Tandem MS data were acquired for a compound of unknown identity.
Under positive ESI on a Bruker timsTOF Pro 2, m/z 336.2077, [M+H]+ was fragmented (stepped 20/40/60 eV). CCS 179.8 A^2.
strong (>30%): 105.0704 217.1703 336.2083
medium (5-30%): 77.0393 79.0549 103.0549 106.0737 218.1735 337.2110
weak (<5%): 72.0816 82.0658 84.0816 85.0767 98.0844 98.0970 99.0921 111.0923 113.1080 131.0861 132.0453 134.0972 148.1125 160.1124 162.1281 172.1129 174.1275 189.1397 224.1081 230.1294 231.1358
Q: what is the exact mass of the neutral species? 335.1998
The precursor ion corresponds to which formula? C21H26N3O+
Major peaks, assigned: 217.1703 C14H21N2+; 105.0704 C8H9+; 103.0549 C8H7+; 79.0549 C6H7+; 77.0393 C6H5+
Formula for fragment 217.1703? C14H21N2+
What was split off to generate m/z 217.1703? C7H5NO
Which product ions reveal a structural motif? 77.0393 = phenyl
Proposed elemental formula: C21H25N3O
What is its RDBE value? 11
Predicted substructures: tertiary amine; benzene ring
Which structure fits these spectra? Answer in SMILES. Cc1ccccc1CN1CCCN(Cc2nc3ccccc3o2)CC1
Common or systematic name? 2-({4-[(2-methylphenyl)methyl]-1,4-diazepan-1-yl}methyl)-1,3-benzoxazole
